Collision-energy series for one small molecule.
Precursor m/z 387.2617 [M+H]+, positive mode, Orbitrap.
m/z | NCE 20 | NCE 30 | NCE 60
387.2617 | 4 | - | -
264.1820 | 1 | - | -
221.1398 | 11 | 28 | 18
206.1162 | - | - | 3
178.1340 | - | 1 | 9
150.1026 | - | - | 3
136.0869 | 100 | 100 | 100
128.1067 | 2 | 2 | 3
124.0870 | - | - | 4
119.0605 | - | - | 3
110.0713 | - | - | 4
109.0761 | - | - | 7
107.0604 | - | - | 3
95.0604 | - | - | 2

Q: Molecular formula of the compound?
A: C19H30N8O
Q: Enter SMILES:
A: Cc1cc(N2CCCC(NC(=O)N(C)Cc3cnc(N(C)C)nc3)C2)n(C)n1
